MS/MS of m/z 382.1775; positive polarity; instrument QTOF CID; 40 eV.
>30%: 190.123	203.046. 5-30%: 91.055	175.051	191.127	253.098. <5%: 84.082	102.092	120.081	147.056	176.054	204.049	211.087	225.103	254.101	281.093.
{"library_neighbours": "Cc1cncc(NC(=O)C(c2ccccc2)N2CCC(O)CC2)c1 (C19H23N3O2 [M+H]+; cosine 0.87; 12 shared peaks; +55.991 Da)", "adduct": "[M+H]+", "candidate_formulas": "C17H30F2NO2PS (-0.2 ppm), C19H20FN7O (-2.9 ppm), C21H23N3O4 (+3.6 ppm), C10H27Cl2F2N9 (-8.5 ppm); 79 CHNOPSFCl formulas within 10 ppm", "formula": "C21H23N3O4", "diagnostic_ions": "91.055 = benzyl/tropylium", "smiles": "O=C1COc2c(cccc2NC(=O)C(c2ccccc2)N2CCC(O)CC2)N1"}
